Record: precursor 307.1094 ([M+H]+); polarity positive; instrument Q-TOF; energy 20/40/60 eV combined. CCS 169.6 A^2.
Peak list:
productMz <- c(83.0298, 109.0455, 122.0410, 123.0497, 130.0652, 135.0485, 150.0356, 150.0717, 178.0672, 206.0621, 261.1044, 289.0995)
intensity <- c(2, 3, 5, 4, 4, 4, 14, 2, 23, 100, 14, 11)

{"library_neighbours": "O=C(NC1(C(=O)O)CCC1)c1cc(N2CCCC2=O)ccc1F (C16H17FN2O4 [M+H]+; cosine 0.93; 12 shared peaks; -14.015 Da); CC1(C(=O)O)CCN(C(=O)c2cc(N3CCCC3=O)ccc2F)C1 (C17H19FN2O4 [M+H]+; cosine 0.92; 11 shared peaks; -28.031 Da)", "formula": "C15H15FN2O4", "precursor_ion": "C15H16FN2O4+", "fragments": "261.1044 C14H14FN2O2+, 206.0621 C11H9FNO2+, 178.0672 C10H9FNO+", "neutral_losses": "CH2O2 (formic acid (or H2O + CO)) to 261.1044", "diagnostic_ions": "109.0455 = fluorobenzyl", "groups": "carboxylic acid, amide, lactam, benzene ring, aryl fluoride", "smiles": "O=C(NC1(C(=O)O)CC1)c1cc(N2CCCC2=O)ccc1F", "name": "1-[2-fluoro-5-(2-oxopyrrolidin-1-yl)benzamido]cyclopropane-1-carboxylic acid"}
